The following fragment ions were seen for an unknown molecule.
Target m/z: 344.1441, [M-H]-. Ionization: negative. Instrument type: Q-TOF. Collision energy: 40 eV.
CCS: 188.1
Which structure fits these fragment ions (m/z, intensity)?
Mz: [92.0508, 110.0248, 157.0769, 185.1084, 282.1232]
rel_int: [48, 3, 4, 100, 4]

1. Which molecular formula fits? C18H23N3O2S
2. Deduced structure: C1(O)(CNC(=O)c2cnn(-c3ccccc3)c2CCC)CCSC1
